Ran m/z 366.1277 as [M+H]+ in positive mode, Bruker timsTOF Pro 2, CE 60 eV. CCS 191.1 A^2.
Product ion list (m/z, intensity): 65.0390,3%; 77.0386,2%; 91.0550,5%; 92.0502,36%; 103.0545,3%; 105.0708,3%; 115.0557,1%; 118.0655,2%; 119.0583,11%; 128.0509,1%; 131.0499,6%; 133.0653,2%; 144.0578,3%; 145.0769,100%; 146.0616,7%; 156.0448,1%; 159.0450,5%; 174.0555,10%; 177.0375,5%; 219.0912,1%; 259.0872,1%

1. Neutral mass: 365.1198
2. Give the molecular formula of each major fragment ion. 177.0375 C10H9OS+; 174.0555 C10H8NO2+; 159.0450 C10H7O2+; 146.0616 C9H8NO+; 145.0769 C9H9N2+; 131.0499 C9H7O+; 103.0545 C8H7+; 91.0550 C7H7+
3. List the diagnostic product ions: 77.0386 = phenyl
4. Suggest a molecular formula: C20H19N3O2S
5. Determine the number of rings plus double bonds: 13
6. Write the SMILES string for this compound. c1cccc2[nH]c(C(C)NC(=O)c3oc4ccccc4c3CSC)nc12
